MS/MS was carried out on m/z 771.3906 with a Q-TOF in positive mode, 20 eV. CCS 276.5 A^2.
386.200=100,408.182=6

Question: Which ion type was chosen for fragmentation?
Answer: [2M+H]+
Question: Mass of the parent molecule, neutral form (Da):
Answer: 385.1914
Question: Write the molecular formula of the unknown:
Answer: C20H24FN5O2
Question: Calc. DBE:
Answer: 11
